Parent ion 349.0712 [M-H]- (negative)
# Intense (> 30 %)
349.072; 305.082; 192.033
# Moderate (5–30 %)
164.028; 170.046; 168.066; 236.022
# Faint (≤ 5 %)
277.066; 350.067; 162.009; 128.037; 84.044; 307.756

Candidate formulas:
C15H15ClN4O4 (+0.8 ppm), C13H23Cl2F2O2P (+1.1 ppm), C13H16F6O2S (+2.7 ppm), C10H24Cl2N4OS2 (+4.6 ppm), C15H16Cl2N6 (-8.2 ppm); 126 CHNOPSFCl formulas within 10 ppm
So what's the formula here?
C15H15ClN4O4
Output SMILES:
Cc1c(C(=O)N2CCOCC2C(=O)O)nnn1-c1ccccc1Cl
Instrument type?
Bruker timsTOF Pro 2
Which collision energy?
stepped 20/40/60 eV
CCS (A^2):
185.8
